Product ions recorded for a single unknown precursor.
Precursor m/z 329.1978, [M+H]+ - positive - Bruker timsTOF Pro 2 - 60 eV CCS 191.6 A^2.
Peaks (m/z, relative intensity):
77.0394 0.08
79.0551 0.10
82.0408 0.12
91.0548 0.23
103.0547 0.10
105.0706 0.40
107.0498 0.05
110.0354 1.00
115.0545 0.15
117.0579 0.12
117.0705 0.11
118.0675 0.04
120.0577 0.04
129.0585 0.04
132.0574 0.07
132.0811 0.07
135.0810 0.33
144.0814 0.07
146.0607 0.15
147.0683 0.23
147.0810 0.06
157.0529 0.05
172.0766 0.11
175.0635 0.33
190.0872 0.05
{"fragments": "135.0810 C9H11O+; 110.0354 C4H4N3O+; 105.0706 C8H9+", "diagnostic_ions": "91.0548 = benzyl/tropylium", "formula": "C18H24N4O2", "groups": "methoxy, urea, benzene ring, pyrazole", "smiles": "COc1cccc2c1CCN(C(=O)Nc1cnn(C(C)(C)C)c1)C2", "name": "N-(1-tert-butyl-1H-pyrazol-4-yl)-5-methoxy-1,2,3,4-tetrahydroisoquinoline-2-carboxamide"}
